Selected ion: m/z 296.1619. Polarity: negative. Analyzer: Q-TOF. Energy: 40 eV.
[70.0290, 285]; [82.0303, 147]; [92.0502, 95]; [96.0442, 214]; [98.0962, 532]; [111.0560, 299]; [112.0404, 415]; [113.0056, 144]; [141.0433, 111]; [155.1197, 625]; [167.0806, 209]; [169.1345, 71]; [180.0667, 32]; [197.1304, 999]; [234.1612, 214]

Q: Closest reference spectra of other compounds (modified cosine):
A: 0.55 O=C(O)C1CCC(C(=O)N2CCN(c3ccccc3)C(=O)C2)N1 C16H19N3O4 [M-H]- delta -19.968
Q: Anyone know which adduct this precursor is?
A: [M-H]-
Q: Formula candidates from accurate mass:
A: C14H23N3O4 (+1.1 ppm), C15H24FN3S (+5.7 ppm), C14H26ClF2NO (+7.0 ppm); 18 CHNOPSFCl formulas within 10 ppm
Q: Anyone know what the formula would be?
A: C14H23N3O4
Q: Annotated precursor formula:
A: C14H22N3O4-
Q: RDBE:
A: 5
Q: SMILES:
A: O=C(C1CCC(C(=O)O)N1)N1CCN(CC(C)C)C(=O)C1
Q: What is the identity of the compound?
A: (2S,5R)-5-[4-(2-methylpropyl)-3-oxopiperazine-1-carbonyl]pyrrolidine-2-carboxylic acid
